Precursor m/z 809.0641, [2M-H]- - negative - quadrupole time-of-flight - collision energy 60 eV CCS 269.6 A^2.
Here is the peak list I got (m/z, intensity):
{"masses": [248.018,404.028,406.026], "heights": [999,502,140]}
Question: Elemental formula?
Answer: C18H13ClFN3O3S
Question: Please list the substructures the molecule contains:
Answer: amide; aniline nitrogen; sulfonamide; benzene ring; pyridine; aryl fluoride; aryl chloride
Question: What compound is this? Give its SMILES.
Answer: O=C(Nc1cccnc1)c1cc(S(=O)(=O)Nc2ccc(F)cc2)ccc1Cl
